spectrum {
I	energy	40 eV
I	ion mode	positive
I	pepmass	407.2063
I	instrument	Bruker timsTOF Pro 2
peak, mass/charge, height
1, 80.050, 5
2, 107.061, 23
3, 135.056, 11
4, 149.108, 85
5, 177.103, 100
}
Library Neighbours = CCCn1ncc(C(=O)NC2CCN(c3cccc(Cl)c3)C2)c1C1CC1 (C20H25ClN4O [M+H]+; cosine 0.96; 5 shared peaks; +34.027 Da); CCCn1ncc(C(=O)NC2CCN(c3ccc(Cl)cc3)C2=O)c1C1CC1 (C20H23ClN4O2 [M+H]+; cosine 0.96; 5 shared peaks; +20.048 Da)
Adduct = [M+H]+
Candidate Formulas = C11H26F4N10S (-2.1 ppm), C21H25F3N4O (+2.4 ppm), C14H28FN8O3P (-3.9 ppm), C13H27FN10O2S (-8.1 ppm); 102 CHNOPSFCl formulas within 10 ppm
Formula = C21H25F3N4O
Fragments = 177.103 C10H13N2O+, 135.056 C7H7N2O+
Smiles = n1(CCC)ncc(C(=O)NC2CCN(c3ccc(C(F)(F)F)cc3)C2)c1C1CC1
